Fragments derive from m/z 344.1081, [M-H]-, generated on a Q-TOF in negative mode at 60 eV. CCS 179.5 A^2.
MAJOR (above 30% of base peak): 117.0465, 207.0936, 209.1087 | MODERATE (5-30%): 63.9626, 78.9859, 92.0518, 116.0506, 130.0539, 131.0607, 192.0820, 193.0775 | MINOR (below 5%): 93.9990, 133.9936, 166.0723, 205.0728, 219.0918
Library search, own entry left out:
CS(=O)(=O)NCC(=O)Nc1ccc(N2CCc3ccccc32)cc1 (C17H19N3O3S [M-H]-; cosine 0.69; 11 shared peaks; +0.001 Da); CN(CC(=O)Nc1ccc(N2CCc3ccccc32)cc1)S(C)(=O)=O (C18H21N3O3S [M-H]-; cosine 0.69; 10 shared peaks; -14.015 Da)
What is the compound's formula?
C17H19N3O3S
Q: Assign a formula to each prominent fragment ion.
209.1087 C14H13N2-; 207.0936 C14H11N2-; 193.0775 C13H9N2-; 192.0820 C14H10N-; 117.0465 C7H5N2-
Ring/double-bond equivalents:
10
Moieties:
amide; aniline nitrogen; sulfonamide; benzene ring
Write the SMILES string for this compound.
c12ccccc1N(c1ccccc1NC(=O)CNS(C)(=O)=O)CC2
